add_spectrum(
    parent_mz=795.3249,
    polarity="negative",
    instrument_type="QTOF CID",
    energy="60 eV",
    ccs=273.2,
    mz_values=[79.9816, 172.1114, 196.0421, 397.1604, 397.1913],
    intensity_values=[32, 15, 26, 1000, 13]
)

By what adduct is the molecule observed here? [2M-H]-
Molecular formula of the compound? C22H26N2O3S
For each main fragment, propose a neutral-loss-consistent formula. 79.9816 H2NO2S-
Double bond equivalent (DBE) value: 11
What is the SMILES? CC(C)c1ccc2c(c1)C(NC(=O)c1cc3c(c(S(N)(=O)=O)c1)CCC3)CC2
